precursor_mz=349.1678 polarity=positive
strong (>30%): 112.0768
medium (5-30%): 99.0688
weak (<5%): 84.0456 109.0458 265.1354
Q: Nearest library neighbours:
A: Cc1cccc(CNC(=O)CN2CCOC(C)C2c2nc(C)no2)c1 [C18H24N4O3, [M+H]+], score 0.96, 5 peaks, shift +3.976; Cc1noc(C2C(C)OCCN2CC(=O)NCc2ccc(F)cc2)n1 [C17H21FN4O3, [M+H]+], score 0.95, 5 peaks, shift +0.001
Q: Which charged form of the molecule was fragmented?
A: [M+H]+
Q: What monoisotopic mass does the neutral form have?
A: 348.1598
Q: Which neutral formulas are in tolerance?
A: C17H21FN4O3 (+2.2 ppm), C17H29FO2S2 (+3.5 ppm), C14H25ClF4N2O (+3.9 ppm), C20H20N4O2 (+5.5 ppm), C16H29ClN2O2S (-9.5 ppm); 59 CHNOPSFCl formulas within 10 ppm
Q: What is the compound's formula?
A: C17H21FN4O3
Q: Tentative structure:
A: N(Cc1ccccc1F)C(=O)CN1CCOC(C)C1c1nc(C)no1
Q: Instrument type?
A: Bruker timsTOF Pro 2
Q: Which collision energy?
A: 40 eV
Q: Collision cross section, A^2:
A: 179.9
